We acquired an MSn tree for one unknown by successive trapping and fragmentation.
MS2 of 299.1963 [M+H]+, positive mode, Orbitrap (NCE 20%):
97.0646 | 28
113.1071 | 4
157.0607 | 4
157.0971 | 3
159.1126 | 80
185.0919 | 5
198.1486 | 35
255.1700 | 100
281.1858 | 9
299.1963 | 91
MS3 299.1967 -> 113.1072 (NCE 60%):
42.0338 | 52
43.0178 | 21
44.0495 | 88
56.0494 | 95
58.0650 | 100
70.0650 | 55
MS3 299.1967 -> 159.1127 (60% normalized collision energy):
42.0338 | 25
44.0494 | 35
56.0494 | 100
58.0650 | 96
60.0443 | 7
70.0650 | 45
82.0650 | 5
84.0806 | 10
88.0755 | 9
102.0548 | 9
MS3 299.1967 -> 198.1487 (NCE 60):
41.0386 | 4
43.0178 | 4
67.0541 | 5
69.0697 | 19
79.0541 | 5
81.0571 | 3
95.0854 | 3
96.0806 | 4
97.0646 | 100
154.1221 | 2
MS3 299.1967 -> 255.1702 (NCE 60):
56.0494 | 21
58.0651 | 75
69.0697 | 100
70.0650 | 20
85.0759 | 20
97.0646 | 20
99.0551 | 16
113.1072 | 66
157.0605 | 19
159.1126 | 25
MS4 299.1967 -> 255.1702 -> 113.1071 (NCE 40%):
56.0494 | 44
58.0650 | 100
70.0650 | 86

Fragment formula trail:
C15H27N2O4+ -(C9H14O4)-> C6H13N2+
C15H27N2O4+ -(C8H12O2)-> C7H15N2O2+
C15H27N2O4+ -(C4H7NO2)-> C11H20NO2+
C15H27N2O4+ -(C2H4O)-> C13H23N2O3+ -(C7H10O3)-> C6H13N2+
- What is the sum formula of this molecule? C15H26N2O4
- Give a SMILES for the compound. N1(CC(=O)O)CCCN(C(=O)C2C(C)OC(C)C2C)CC1
